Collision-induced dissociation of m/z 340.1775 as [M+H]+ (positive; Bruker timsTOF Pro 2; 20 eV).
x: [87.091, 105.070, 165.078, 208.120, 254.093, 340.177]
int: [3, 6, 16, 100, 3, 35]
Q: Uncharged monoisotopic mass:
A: 339.1695
Q: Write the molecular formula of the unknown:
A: C18H21N5O2
Q: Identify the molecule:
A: 1-[4-(3-aminopyrazine-2-carbonyl)piperazin-1-yl]-2-(4-methylphenyl)ethan-1-one
Q: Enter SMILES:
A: c1(C)ccc(CC(=O)N2CCN(C(=O)c3nccnc3N)CC2)cc1
